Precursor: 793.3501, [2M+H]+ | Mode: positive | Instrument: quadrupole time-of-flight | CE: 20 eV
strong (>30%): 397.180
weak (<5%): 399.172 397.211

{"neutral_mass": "396.1719", "formula": "C19H28N2O5S"}
